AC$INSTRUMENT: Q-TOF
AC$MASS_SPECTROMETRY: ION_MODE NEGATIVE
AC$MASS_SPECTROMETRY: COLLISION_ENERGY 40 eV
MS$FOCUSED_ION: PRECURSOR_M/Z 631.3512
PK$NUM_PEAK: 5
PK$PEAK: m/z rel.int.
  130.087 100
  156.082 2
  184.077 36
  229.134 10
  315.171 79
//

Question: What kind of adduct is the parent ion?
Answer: [2M-H]-
Question: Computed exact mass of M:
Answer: 316.1787
Question: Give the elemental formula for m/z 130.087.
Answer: C6H12NO2-
Question: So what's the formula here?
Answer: C18H24N2O3
Question: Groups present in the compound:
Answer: carboxylic acid; amide; benzene ring; indole
Question: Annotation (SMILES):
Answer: CCc1cccc2c(CC(=O)N(CC)CC(C)C(=O)O)c[nH]c12
